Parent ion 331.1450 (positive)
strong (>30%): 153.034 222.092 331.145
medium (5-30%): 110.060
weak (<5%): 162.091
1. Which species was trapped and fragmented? [M+H]+
2. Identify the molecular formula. C18H19FN2O3
3. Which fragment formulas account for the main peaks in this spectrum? 222.092 C12H13FNO2+; 153.034 C8H6FO2+; 110.060 C6H8NO+
4. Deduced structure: N1(C(=O)c2ccc(OC)c(F)c2)CCC(Oc2ccc(C)cn2)C1
5. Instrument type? Orbitrap ID-X
6. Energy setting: NCE 20%
